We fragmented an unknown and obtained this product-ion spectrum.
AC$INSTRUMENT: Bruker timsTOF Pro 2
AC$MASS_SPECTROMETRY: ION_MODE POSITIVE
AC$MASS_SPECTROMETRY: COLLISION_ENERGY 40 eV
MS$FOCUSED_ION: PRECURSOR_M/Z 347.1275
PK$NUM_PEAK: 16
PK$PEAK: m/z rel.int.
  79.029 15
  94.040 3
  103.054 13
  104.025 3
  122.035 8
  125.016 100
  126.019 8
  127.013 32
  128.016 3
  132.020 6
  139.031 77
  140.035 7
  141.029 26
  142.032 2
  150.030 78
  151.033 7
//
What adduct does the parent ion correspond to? [M+H]+. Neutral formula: C17H19ClN4O2. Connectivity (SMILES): CC(C)(CNC(=O)c1nccnc1C(N)=O)Cc1cccc(Cl)c1.
